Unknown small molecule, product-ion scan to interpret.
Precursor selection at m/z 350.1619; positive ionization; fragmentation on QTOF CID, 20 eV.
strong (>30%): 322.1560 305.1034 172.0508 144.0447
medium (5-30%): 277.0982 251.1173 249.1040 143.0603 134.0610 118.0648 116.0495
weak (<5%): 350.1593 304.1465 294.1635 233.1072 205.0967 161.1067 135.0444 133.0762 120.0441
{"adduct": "[M+H]+", "neutral_mass": "349.1539", "precursor_ion": "C19H20N5O2+", "fragments": "305.1034 C17H13N4O2+, 172.0508 C9H6N3O+, 144.0447 C9H6NO+", "neutral_losses": "C2H7N (dimethylamine or ethylamine) to 305.1034", "formula": "C19H19N5O2", "rdbe": "13", "groups": "amide; benzene ring", "smiles": "CCNC(=O)c1ccc(NC(=O)c2ccccc2-n2ccnn2)c(C)c1"}
